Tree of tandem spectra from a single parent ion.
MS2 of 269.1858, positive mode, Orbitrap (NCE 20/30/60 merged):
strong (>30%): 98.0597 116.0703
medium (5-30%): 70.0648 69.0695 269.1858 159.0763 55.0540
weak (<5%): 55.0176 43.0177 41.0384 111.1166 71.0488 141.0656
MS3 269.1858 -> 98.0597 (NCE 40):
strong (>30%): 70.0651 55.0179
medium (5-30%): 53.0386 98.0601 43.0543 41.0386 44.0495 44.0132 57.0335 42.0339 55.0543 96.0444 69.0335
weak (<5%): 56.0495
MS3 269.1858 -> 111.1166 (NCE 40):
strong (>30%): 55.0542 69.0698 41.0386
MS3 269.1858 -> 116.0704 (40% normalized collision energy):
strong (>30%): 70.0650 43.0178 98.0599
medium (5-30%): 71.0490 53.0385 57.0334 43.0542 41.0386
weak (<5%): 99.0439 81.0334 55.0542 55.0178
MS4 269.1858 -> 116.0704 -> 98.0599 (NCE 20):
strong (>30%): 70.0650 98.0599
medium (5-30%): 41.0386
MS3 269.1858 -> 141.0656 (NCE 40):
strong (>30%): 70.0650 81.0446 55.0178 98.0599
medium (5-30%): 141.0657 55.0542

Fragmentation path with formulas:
C14H25N2O3+ -(C9H17NO2)-> C5H8NO+
C14H25N2O3+ -(C6H10N2O3)-> C8H15+
C14H25N2O3+ -(C9H15NO)-> C5H10NO2+ -(H2O)-> C5H8NO+
C14H25N2O3+ -(C8H16O)-> C6H9N2O2+
Adduct	[M+H]+
Formula	C14H24N2O3
Smiles	C1CCCCC1C(C)NC(=O)NC1CC(C(=O)O)C1
